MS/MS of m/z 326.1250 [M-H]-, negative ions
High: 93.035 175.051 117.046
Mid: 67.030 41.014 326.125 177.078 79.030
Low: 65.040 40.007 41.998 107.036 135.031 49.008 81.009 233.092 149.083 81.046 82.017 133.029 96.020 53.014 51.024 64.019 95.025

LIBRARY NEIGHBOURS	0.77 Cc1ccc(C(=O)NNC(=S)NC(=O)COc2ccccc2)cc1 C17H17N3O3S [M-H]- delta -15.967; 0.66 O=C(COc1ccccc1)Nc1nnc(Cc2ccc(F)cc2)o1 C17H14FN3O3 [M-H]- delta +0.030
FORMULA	C16H17N5O3
PRECURSOR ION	C16H16N5O3-
FRAGMENTS	177.078 C8H9N4O-, 93.035 C6H5O-, 67.030 C3H3N2-, 65.040 C5H5-, 41.014 CHN2-
DIAGNOSTIC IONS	41.998 = cyanate
SMILES	CC(C)n1nccc1-c1nnc(NC(=O)COc2ccccc2)o1
INSTRUMENT	Orbitrap ID-X, MSn scans merged into one pseudo-MS2
COLLISION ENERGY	merged NCE 20/30/40/45/60
